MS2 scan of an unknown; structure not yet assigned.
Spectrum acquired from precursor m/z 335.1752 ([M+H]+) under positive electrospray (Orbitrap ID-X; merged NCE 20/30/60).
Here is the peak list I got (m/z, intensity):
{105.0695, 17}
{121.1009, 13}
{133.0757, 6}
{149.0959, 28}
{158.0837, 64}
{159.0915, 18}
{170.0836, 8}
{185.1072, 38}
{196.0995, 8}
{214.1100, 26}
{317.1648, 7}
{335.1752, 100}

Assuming [M+H]+, what neutral mass results? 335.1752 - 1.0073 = 334.1679 Da.
Only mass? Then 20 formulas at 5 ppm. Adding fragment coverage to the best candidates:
C21H22N2O2 -0.6 ppm, 100%
C16H23ClN6 +1.9 ppm, 97%
C18H23FN2O3 -4.0 ppm, 100%
Rather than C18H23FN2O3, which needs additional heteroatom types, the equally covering C21H22N2O2 is selected (-0.6 ppm, RDBE 12).
Going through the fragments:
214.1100 C13H14N2O+, loss of C8H9O
185.1072 C12H13N2+, loss of C9H10O2
159.0915 C10H11N2+, loss of C11H12O2
158.0837 C10H10N2+, loss of C11H13O2
149.0959 C10H13O+, loss of C11H10N2O
Proposed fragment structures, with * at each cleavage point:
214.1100 *C(C)C(=O)Nc1cccc2ccc(C)nc12
159.0915 *Nc1cccc2ccc(C)nc12
158.0837 *Nc1cccc2ccc(C)nc12
149.0959 *C(C)Oc1ccc(C)c(C)c1
Confirmed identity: 2-(3,4-dimethylphenoxy)-N-(2-methyl-8-quinolinyl)propanamide, C21H22N2O2, Cc1ccc2cccc(NC(=O)C(C)Oc3ccc(C)c(C)c3)c2n1
Caveat: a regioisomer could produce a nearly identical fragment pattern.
